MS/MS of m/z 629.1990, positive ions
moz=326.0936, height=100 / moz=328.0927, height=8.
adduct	[2M+Na]+
formula	C15H17N3O2S
instrument	Bruker timsTOF Pro 2
collision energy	stepped 20/40/60 eV
ccs	254.1
